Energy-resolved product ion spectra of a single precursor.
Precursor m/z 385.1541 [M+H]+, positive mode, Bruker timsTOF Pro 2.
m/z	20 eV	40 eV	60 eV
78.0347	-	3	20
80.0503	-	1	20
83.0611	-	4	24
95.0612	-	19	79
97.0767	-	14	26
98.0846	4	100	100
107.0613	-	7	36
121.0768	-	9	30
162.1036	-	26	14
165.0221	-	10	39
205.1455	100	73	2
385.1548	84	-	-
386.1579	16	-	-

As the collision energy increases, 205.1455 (C11H17N4+) gives way to 98.0846 (C5H10N2+) as the dominant ion.
Fragments	205.1455 C11H17N4+, 165.0221 C8H6ClN2+, 121.0768 C7H9N2+, 98.0846 C5H10N2+, 97.0767 C5H9N2+, 95.0612 C5H7N2+, 83.0611 C4H7N2+, 80.0503 C5H6N+
Formula	C19H21ClN6O
Smiles	n1c(-c2ccc(Cl)cc2)noc1CN1CCN(Cc2ccnc(N)c2)CC1
Name	4-[(4-{[3-(4-chlorophenyl)-1,2,4-oxadiazol-5-yl]methyl}piperazin-1-yl)methyl]pyridin-2-amine
